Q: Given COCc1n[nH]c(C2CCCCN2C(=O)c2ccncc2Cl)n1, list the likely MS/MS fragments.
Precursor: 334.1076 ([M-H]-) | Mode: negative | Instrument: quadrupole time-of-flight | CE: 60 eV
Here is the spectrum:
66.035 (6, C4H4N-), 92.051 (33, C6H6N-), 95.048 (8), 120.057 (28, C6H6N3-), 121.064 (28), 132.055 (13, C7H6N3-), 146.074 (8), 147.079 (12), 151.075 (100), 178.098 (22, C9H12N3O-), 191.090 (5), 221.104 (27, C10H13N4O2-)
